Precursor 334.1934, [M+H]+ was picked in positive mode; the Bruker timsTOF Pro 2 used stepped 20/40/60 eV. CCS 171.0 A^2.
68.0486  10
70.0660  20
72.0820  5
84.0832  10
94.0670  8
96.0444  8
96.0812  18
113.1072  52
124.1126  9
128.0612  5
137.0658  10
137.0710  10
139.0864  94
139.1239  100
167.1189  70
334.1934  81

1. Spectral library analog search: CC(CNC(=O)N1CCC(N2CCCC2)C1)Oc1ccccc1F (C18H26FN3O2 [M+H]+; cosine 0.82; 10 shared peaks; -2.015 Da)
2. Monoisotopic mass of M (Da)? 333.1853
3. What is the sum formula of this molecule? C18H24FN3O2
4. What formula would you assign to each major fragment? 139.1239 C8H15N2+, 139.0864 C7H11N2O+, 137.0710 C7H9N2O+, 137.0658 C8H8FN+, 113.1072 C6H13N2+, 96.0812 C6H10N+, 70.0660 C4H8N+, 68.0486 C4H6N+
5. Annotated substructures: amide, urea, benzene ring, aryl fluoride
6. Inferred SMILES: O=C(NCCc1cccc(F)c1)N1CCCN(C(=O)C2CC2)CC1
